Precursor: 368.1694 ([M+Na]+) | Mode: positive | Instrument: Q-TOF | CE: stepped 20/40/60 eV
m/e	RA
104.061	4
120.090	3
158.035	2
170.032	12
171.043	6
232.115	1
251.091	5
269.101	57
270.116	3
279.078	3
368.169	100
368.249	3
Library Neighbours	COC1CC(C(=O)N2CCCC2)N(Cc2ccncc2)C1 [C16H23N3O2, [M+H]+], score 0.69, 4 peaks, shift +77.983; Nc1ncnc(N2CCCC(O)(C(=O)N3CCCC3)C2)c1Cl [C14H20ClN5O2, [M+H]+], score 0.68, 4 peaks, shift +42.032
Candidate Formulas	C17H23N5O3 (+0.3 ppm), C9H25ClFN9O2 (-0.6 ppm), C14H27N5O3S (-9.5 ppm); 36 CHNOPSFCl formulas within 10 ppm
Formula	C17H23N5O3
Fragments	269.101 C12H14N4NaO2+, 251.091 C12H12N4NaO+, 170.032 C7H5N3NaO+
Smiles	O=C(N1CCCC1)C1(O)CCCN(Cc2cc(=O)n3nccc3[nH]2)C1
Name	5-{[3-hydroxy-3-(pyrrolidine-1-carbonyl)piperidin-1-yl]methyl}-4H,7H-pyrazolo[1,5-a]pyrimidin-7-one
